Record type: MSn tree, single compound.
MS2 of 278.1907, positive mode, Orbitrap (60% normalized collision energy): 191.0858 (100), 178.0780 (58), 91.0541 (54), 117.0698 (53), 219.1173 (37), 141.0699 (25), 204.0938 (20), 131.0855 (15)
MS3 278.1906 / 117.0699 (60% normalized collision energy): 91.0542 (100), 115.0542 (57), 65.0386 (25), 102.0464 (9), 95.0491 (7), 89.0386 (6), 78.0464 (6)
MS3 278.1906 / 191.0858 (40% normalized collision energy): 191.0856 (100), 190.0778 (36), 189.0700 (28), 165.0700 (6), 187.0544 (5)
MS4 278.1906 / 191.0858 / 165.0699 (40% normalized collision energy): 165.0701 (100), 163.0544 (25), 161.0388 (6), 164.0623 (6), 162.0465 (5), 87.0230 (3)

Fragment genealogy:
C20H24N+, minus C11H15N gives C9H9+
C20H24N+, minus C5H13N gives C15H11+, minus C2H2 gives C13H9+
Adduct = [M+H]+
Formula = C20H23N
Smiles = CNCCCC12CCC(c3ccccc31)c1ccccc12
Name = maprotiline
